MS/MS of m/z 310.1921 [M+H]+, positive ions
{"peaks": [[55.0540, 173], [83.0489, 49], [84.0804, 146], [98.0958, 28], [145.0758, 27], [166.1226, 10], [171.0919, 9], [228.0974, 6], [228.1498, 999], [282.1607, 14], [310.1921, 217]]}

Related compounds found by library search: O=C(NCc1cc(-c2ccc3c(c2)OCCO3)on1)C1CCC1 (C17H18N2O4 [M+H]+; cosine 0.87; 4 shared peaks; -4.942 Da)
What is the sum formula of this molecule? C19H23N3O
Peak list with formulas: 228.1498 C14H18N3+; 84.0804 C5H10N+; 83.0489 C5H7O+; 55.0540 C4H7+
What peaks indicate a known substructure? 84.0804 = tetrahydropyridinium (piperidine type)
How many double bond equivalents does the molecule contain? 10
What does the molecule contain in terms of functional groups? amide; benzene ring; piperidine; pyrazole
Which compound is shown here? 1-CYCLOBUTANECARBONYL-4-(1-PHENYL-1H-PYRAZOL-4-YL)PIPERIDINE
Inferred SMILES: O=C(C1CCC1)N1CCC(c2cnn(-c3ccccc3)c2)CC1
MS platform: Orbitrap ID-X
Energy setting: NCE 30
